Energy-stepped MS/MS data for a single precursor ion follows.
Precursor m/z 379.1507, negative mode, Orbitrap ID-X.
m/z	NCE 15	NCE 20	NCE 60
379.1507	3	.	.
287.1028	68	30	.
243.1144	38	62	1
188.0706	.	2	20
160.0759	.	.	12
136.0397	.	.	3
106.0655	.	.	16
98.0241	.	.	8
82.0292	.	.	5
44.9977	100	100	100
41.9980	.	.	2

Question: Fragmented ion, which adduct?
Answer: [M+HCOO]-
Question: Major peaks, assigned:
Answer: 287.1028 C15H15N2O4-; 243.1144 C14H15N2O2-; 188.0706 C11H10NO2-; 160.0759 C10H10NO-; 106.0655 C7H8N-; 44.9977 CHO2-
Question: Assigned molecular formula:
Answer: C17H22N2O5
Question: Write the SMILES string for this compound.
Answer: CCOC(=O)CCC(=O)NCC1CN(c2ccc(C)cc2)C(=O)O1
